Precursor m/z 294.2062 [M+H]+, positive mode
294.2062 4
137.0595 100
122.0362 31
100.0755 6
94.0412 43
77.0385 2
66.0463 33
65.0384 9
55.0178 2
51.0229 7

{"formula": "C17H27NO3", "precursor_ion": "C17H28NO3+", "fragments": "137.0595 C8H9O2+, 122.0362 C7H6O2+, 100.0755 C5H10NO+, 94.0412 C6H6O+, 66.0463 C5H6+, 65.0384 C5H5+, 51.0229 C4H3+", "class": "Methoxyphenols", "smiles": "CCCCCCCCC(=O)NCc1ccc(O)c(OC)c1", "name": "Nonivamide", "instrument": "Orbitrap ID-X, MSn scans merged into one pseudo-MS2", "collision_energy": "NCE 15/20/40/45/60 merged"}
